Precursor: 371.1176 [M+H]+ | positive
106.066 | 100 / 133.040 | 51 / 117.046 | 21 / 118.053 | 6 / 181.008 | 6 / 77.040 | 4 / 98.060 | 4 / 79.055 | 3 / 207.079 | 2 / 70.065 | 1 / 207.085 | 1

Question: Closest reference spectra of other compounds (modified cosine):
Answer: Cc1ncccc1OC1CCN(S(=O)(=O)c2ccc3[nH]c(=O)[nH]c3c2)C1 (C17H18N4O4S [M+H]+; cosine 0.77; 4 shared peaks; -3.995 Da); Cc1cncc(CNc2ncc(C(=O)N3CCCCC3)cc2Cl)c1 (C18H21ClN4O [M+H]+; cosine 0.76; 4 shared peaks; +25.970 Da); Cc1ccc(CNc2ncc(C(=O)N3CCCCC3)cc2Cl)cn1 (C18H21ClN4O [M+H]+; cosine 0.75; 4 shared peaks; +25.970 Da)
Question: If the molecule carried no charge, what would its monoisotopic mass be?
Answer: 370.1100
Question: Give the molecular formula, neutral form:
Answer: C18H18N4O3S
Question: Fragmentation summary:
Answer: 181.008 C7H5N2O2S+; 118.053 C7H6N2+; 117.046 C7H5N2+; 106.066 C7H8N+; 98.060 C5H8NO+; 79.055 C6H7+; 77.040 C6H5+
Question: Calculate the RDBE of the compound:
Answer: 12
Question: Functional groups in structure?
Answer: lactam, aniline nitrogen, sulfonamide, benzene ring, pyridine
Question: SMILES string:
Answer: n1cccc2c(S(=O)(=O)Nc3ccc(CN4CCCC4=O)cc3)c[nH]c12
Question: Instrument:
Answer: Bruker timsTOF Pro 2
Question: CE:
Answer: 60 eV
Question: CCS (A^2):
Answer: 177.7
